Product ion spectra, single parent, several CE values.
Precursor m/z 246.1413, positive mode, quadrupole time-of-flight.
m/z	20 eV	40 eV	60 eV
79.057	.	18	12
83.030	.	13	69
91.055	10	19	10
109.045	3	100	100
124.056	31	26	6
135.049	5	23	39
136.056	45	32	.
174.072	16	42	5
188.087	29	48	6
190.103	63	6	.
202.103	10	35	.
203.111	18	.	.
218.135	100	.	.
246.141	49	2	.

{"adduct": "[M+H-H2O]+", "fragments": "109.045 C7H6F+, 91.055 C7H7+", "formula": "C14H18FN3O", "smiles": "n1nc(CC(C)(O)CC)cn1-c1c(C)cccc1F"}
